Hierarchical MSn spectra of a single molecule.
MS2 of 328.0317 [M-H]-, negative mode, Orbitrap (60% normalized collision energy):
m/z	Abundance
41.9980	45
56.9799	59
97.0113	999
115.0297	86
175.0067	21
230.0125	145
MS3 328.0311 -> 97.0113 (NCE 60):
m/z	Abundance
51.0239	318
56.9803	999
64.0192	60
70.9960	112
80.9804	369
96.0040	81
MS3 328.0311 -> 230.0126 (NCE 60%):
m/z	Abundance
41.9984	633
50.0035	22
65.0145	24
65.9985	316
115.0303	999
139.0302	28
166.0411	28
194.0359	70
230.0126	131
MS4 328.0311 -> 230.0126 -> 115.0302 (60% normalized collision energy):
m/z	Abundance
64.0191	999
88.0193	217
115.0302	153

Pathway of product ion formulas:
C16H11ClN3OS- -(C11H6ClN3O)-> C5H5S-
C16H11ClN3OS- -(C5H6S)-> C11H5ClN3O-
Formula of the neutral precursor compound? C16H12ClN3OS. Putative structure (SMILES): Cc1ccc(C(=O)Nc2cnc(-c3cccc(Cl)c3)nc2)s1. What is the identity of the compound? N-[2-(3-chlorophenyl)pyrimidin-5-yl]-5-methylthiophene-2-carboxamide.
